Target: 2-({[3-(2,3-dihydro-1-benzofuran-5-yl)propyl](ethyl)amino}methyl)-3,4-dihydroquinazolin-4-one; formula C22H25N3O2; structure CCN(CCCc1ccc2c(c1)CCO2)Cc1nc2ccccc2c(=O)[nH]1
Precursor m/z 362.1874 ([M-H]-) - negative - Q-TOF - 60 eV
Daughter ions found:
**Major [>30%]** 158.0485 [C9H6N2O-]
**Moderate [5-30%]** 145.0405 [C8H5N2O-]	157.0400 [C9H5N2O-]	159.0559 [C9H7N2O-]	186.0665 [C10H8N3O-]
**Minor [<5%]** 116.0370 [C7H4N2-]	202.0974 [C11H12N3O-]
CCS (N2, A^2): 190.2
